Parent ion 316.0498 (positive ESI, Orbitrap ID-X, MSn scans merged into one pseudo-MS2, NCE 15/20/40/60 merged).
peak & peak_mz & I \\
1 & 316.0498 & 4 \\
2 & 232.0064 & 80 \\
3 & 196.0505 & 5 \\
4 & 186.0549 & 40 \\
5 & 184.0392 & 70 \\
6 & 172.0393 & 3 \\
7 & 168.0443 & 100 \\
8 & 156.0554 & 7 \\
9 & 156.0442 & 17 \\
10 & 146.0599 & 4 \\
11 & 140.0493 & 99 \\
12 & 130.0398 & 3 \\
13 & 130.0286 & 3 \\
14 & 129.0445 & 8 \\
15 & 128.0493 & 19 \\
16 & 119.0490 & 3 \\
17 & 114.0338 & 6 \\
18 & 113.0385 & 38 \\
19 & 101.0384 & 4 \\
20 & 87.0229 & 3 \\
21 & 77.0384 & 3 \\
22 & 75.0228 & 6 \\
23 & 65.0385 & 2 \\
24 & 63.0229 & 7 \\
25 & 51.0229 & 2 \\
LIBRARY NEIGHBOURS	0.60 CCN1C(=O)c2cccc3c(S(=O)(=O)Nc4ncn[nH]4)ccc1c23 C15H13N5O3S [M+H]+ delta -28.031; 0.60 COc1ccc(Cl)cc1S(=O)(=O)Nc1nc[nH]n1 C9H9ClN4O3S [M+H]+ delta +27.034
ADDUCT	[M+H]+
FORMULA	C13H9N5O3S
SMILES	O=C1Nc2ccc(S(=O)(=O)Nc3ncn[nH]3)c3cccc1c23
